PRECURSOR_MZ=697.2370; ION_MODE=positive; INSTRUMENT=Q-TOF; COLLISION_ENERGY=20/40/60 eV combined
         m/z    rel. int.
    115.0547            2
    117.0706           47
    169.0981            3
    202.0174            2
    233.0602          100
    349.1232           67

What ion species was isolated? [2M+H]+
State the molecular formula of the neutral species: C17H20N2O4S
Functional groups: amide; sulfonamide; benzene ring; furan
What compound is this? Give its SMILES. CN(C(=O)c1coc(S(=O)(=O)N(C)C)c1)C1CCc2ccccc21
